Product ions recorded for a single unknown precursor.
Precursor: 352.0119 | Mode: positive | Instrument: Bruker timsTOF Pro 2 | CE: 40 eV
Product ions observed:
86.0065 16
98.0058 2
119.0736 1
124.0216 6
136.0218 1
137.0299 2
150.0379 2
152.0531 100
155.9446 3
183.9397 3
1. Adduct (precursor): [M+H]+
2. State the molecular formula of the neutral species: C14H14BrN3OS
3. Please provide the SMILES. O=C(NC1(c2nccs2)CCCC1)c1ccc(Br)cn1
